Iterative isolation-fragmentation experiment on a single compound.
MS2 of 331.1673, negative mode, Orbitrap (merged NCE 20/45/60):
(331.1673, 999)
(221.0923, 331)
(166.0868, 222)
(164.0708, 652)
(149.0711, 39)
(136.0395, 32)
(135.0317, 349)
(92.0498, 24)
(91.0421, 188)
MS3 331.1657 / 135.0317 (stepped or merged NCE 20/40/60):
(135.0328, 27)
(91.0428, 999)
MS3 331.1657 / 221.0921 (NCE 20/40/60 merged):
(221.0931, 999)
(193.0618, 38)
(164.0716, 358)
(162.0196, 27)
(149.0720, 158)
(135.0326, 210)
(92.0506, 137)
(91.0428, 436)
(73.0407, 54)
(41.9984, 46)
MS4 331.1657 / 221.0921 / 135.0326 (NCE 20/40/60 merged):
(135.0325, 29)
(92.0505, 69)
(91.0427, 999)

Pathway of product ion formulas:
C18H23N2O4-, minus C11H18NO2 gives C7H5NO2-
C18H23N2O4-, minus C7H10O gives C11H13N2O3-, minus C4H8NO gives C7H5NO2-
What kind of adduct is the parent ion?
[M-H]-
Elemental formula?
C18H24N2O4
In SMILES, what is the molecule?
CCOC(=O)c1cccc(NC(=O)CNC(=O)C2CCCCC2)c1
